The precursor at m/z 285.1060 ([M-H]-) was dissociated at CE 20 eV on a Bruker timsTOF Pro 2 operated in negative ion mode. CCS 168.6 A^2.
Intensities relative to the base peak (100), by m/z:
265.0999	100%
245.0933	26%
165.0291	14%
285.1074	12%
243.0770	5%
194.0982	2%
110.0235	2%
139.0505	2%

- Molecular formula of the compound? C13H16F2N2O3
- Which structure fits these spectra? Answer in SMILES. NC(=O)c1ccc(CNC(=O)C2CCCC(F)(F)C2)o1
